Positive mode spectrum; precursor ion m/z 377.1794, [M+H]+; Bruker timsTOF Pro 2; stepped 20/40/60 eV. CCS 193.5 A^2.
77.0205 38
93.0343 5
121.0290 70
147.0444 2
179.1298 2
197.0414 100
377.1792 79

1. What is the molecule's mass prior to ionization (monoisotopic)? 376.1711
2. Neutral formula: C19H22F2N4O2
3. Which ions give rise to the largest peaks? 197.0414 C10H7F2O2+, 121.0290 C7H5O2+, 77.0205 C3H3F2+
4. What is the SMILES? CCc1nc(C2CCN(C(=O)c3ccc(OC4CC4(F)F)cc3)CC2)n[nH]1
5. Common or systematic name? 1-[4-(2,2-difluorocyclopropoxy)benzoyl]-4-(5-ethyl-1H-1,2,4-triazol-3-yl)piperidine
